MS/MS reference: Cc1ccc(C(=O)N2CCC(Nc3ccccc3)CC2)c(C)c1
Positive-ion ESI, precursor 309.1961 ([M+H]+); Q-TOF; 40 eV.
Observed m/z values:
m/z 133.0653/100.0 <C9H9O+>; 105.0704/49.4 <C8H9+>; 79.0543/5.1 <C6H7+>; 77.0388/4.3 <C6H5+>; 103.0548/4.1 <C8H7+>.
